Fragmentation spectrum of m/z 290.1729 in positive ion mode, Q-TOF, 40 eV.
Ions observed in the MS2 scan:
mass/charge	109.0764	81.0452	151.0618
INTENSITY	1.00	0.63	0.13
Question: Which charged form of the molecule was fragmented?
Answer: [M+H]+
Question: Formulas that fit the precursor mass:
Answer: C13H19N7O (+1.8 ppm), C13H27N3S2 (+3.4 ppm), C12H23N3O5 (+6.4 ppm), C15H25F2NS (-6.8 ppm), C10H23N7OS (-9.9 ppm); 15 CHNOPSFCl formulas within 10 ppm
Question: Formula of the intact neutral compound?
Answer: C13H19N7O
Question: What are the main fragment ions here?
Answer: 151.0618 C6H7N4O+; 109.0764 C6H9N2+; 81.0452 C4H5N2+
Question: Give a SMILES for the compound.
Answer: N(C)(Cc1cnn(CC)c1)C(=O)c1nc2n(n1)CCCN2
Question: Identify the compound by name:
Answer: N-[(1-ethyl-1H-pyrazol-4-yl)methyl]-N-methyl-4H,5H,6H,7H-[1,2,4]triazolo[1,5-a]pyrimidine-2-carboxamide
